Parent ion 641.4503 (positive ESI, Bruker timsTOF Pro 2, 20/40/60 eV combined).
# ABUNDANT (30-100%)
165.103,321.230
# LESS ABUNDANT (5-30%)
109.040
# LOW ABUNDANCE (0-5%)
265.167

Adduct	[2M+H]+
Formula	C17H28N4O2
Smiles	Cc1nn(C(C)(C)C)cc1C(=O)N1CCN(C)C2(CCOC2)C1
